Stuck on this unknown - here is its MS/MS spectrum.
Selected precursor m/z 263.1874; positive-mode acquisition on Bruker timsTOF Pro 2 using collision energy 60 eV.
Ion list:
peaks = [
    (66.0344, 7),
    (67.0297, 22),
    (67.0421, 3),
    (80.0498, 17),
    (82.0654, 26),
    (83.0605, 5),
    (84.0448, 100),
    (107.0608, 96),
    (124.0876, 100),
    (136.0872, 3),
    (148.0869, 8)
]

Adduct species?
[M+H]+
What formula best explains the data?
C14H22N4O
Candidate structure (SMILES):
Cc1cc(C)nc(NC2CC(=O)N(C(C)(C)C)C2)n1
